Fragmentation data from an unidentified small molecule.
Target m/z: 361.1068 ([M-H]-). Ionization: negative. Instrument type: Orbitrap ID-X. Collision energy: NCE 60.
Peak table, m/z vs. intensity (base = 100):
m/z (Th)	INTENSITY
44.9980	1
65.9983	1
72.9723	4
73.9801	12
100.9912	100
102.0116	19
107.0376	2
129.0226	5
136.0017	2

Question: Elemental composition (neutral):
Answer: C17H19ClN4O3
Question: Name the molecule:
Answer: 4-chloro-1-ethyl-N-[4-(morpholin-4-ylcarbonyl)phenyl]-1H-pyrazole-5-carboxamide
Question: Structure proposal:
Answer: CCn1ncc(Cl)c1C(=O)Nc1ccc(C(=O)N2CCOCC2)cc1
